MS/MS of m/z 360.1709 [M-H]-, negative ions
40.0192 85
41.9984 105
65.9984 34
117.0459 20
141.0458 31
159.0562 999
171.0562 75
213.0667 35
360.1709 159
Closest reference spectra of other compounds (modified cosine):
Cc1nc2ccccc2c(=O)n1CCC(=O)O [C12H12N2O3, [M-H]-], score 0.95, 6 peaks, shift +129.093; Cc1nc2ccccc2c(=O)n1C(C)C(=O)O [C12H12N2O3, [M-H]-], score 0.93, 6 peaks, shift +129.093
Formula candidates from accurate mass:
C12H29F2N5OS2 (0.0 ppm), C22H23N3O2 (-2.4 ppm), C15H28F4NO2P (-3.3 ppm), C16H28ClN3O4 (+3.7 ppm), C13H30F2N3O2PS (+4.8 ppm); 27 CHNOPSFCl formulas within 5 ppm
Composition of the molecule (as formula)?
C22H23N3O2
What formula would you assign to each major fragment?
213.0667 C12H9N2O2-; 171.0562 C10H7N2O-; 159.0562 C9H7N2O-; 141.0458 C9H5N2-; 41.9984 CNO-; 40.0192 C2H2N-
Diagnostic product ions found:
41.9984 = cyanate
Compound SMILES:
CC1CN(C(=O)CCCc2nc3ccccc3c(=O)[nH]2)Cc2ccccc21
Instrument:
Orbitrap ID-X, MSn scans merged into one pseudo-MS2
Collision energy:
NCE 20/40/45/60 merged
